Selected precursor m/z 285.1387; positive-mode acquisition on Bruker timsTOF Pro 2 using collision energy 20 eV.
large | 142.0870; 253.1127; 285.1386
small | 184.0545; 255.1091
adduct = [M+H]+
candidate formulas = C13H26Cl2O2 (+1.5 ppm), C12H20N4O2S (+2.6 ppm), C17H17FN2O (-3.8 ppm); 24 CHNOPSFCl formulas within 10 ppm
formula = C12H20N4O2S
fragments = 253.1127 C11H17N4OS+, 142.0870 C7H12NO2+
rdbe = 5
smiles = COC(=O)N1CCCC(Nc2nc(C(C)C)ns2)C1
